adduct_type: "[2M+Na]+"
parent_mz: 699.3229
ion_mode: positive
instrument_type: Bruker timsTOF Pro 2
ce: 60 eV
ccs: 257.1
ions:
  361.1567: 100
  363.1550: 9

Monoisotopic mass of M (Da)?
338.1664
What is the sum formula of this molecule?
C17H26N2O3S
Which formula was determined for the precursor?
C34H52N4NaO6S2+
